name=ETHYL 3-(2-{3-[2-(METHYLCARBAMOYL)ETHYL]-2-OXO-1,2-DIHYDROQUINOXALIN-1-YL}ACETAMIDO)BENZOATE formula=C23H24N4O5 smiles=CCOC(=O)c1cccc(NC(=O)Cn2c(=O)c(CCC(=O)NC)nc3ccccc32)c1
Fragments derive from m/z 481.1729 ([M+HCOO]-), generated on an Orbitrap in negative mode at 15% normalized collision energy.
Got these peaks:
strong (>30%): 435.168
medium (5-30%): 222.076 244.108
